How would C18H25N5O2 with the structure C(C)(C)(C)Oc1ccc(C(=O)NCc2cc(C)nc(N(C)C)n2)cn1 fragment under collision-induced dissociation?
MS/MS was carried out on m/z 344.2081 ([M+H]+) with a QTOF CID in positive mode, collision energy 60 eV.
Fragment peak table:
(66.0337, 6) = C4H4N+, (71.0602, 3), (80.0493, 3) = C5H6N+, (94.0290, 48) = C5H4NO+, (95.0605, 5) = C5H7N2+, (107.0609, 6) = C6H7N2+, (109.0764, 5) = C6H9N2+, (122.0241, 100) = C6H4NO2+, (123.0921, 3), (126.1028, 3), (138.1029, 8) = C7H12N3+, (150.1031, 38) = C8H12N3+, (151.1007, 15), (165.1138, 6) = C8H13N4+, (166.1214, 13), (167.1296, 15) = C8H15N4+
CCS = 194.3
